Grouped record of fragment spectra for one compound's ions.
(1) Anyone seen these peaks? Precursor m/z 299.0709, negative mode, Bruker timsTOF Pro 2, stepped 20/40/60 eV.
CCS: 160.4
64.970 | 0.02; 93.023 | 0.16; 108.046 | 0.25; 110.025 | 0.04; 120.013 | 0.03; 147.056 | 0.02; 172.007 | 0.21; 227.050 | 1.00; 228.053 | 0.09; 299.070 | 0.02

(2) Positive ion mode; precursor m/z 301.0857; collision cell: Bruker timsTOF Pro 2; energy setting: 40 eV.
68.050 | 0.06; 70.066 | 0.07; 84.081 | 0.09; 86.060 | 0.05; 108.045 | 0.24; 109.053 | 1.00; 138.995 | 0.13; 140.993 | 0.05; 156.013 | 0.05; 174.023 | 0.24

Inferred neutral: 300.0782 from 299.0709 as [M-H]-; 300.0784 from 301.0857 as [M+H]+
- Composition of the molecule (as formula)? C12H16N2O5S
- Annotate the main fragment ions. from the [M-H]- precursor, 227.050 C9H11N2O3S-, 172.007 C6H6NO3S-, 108.046 C6H6NO-, 93.023 C5H3NO-
- Resolved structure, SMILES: COc1cncc(S(=O)(=O)N(CCC(=O)O)C2CC2)c1
